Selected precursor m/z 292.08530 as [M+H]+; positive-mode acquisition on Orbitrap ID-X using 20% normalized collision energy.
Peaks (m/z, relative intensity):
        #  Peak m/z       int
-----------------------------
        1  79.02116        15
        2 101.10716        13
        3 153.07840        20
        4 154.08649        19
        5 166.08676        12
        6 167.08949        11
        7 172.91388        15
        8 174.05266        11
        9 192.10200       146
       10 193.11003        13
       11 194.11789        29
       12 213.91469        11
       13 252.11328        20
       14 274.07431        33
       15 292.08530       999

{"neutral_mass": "291.0777", "candidate_formulas": "C9H11F2N5O4 (+0.4 ppm), C7H13F4N5OS (+1.1 ppm), C11H17NO6S (+1.3 ppm), C14H14ClN3O2 (+2.0 ppm), C10H7F2N9 (-4.2 ppm); 20 CHNOPSFCl formulas within 5 ppm", "formula": "C11H17NO6S", "precursor_ion": "C11H18NO6S+", "smiles": "COc1cc(NCC(O)CS(=O)(=O)O)cc(OC)c1", "name": "3-((3,5-Dimethoxyphenyl)amino)-2-hydroxypropane-1-sulfonic acid"}
